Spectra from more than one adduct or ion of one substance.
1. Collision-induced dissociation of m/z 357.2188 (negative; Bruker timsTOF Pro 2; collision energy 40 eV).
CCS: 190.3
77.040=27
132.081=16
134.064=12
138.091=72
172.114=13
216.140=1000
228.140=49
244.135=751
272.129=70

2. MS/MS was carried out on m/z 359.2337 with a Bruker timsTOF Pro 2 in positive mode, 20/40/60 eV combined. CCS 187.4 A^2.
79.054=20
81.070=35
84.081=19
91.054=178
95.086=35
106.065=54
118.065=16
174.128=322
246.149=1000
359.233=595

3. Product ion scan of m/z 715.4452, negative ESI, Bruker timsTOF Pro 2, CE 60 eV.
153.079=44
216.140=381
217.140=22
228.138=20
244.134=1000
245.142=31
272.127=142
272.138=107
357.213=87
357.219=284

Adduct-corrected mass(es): 358.2261 from 357.2188 as [M-H]-; 358.2264 from 359.2337 as [M+H]+; 358.2262 from 715.4452 as [2M-H]-.
Formula: C21H30N2O3
Fragments: from the [M-H]- precursor, 272.129 C16H18NO3-; 244.135 C15H18NO2-; 228.140 C15H18NO-; 216.140 C14H18NO-; 138.091 C8H12NO-
Smiles: O=C(O)CCC1CCCN(C(C(=O)N2CCCCC2)c2ccccc2)C1
Name: 3-{1-[2-oxo-1-phenyl-2-(piperidin-1-yl)ethyl]piperidin-3-yl}propanoic acid
